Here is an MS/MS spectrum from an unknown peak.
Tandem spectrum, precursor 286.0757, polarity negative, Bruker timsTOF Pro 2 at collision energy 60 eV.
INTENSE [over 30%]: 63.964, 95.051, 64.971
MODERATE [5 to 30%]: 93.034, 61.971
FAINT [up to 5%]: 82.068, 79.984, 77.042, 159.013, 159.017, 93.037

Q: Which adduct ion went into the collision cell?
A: [M-H]-
Q: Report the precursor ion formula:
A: C12H16NO5S-
Q: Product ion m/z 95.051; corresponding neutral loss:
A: C6H9NO4S
Q: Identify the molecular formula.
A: C12H17NO5S
Q: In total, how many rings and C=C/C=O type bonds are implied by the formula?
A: 5
Q: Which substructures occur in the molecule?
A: carboxylic acid; sulfonamide; pyrrolidine; furan
Q: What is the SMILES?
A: Cc1cc(S(=O)(=O)N2CC(C)C(C(=O)O)C2)c(C)o1
Q: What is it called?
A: rac-(3R,4R)-1-[(2,5-dimethylfuran-3-yl)sulfonyl]-4-methylpyrrolidine-3-carboxylic acid
